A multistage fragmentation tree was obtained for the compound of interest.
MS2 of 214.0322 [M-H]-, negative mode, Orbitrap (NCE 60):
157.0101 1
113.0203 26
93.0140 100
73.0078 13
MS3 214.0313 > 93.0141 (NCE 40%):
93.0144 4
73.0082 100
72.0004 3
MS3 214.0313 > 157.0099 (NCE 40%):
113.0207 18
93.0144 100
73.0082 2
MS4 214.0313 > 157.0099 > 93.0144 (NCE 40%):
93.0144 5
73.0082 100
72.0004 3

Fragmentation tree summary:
C9H6F2NO3- -(C3H4FNO3)-> C6H2F-
C9H6F2NO3- -(C2H3NO)-> C7H3F2O2- -(CHFO2)-> C6H2F-
- Which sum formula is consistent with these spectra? C9H7F2NO3
- Structure, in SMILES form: O=C(O)CNC(=O)c1cc(F)cc(F)c1
- Identity: 2-[(3,5-difluorophenyl)formamido]acetic acid
